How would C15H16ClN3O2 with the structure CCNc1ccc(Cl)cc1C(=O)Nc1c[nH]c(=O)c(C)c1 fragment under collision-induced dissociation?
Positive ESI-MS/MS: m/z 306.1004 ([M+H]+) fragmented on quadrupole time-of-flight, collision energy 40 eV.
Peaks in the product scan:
S, over 30% | 164.0268
M, 5 to 30% | 107.0613,125.0717,140.0270,182.0378
W, up to 5% | 128.0502,147.0686
CCS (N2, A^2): 178.3
